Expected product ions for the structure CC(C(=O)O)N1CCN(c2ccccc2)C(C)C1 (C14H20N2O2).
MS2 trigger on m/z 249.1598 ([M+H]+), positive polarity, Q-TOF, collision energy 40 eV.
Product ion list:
120.0811:999 [C8H10N+]  134.0969:572 [C9H12N+]  118.0654:424 [C8H8N+]
188.1311:313 [C12H16N2+]  77.0391:197 [C6H5+]  84.0812:171 [C5H10N+]
103.0546:165 [C8H7+]  106.0659:119 [C7H8N+]
Ion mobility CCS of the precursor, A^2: 155.3
